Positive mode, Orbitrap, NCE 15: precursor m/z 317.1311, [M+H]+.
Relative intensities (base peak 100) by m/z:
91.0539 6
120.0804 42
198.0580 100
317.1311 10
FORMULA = C17H20N2O2S
CLASS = Organoheterocyclic compounds / Thienopyridines
SMILES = CCOC(=O)c1c(N)sc2c1CCN(Cc1ccccc1)C2
NAME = Tinoridine
